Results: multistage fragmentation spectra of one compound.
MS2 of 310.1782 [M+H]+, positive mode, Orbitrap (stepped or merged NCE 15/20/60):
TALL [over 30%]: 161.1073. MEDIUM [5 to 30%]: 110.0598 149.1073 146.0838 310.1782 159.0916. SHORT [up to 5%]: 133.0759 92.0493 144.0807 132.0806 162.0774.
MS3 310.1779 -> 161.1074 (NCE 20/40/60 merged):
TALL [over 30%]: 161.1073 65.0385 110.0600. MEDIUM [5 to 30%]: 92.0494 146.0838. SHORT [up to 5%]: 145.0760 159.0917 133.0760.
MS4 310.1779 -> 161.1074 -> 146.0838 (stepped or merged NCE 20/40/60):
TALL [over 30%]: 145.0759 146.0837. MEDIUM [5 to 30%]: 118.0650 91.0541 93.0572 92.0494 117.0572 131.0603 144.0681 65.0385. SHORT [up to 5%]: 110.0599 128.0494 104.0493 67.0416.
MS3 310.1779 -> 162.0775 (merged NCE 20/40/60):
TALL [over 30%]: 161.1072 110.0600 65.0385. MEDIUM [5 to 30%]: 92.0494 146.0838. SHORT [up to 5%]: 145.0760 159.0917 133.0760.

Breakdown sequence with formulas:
C16H20N7+ -(C6H7N5)-> C10H13N2+ -(CH3)-> C9H10N2+
C16H20N7+ -(C9H12N2)-> C7H8N5+
formula: C16H19N7
smiles: Cn1cnc2c(NCc3cccnc3N3CCCC3)ncnc21
name: 9-methyl-N-{[2-(pyrrolidin-1-yl)pyridin-3-yl]methyl}-9H-purin-6-amine
